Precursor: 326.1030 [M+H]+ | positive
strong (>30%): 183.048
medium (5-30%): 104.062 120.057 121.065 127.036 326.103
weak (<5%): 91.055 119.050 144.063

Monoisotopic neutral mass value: 325.0948. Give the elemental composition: C16H17F2NO2S. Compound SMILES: CS(=O)(=O)CC(NCc1ccc(F)c(F)c1)c1ccccc1. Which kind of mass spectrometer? Bruker timsTOF Pro 2. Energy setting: 20 eV. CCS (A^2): 171.5.
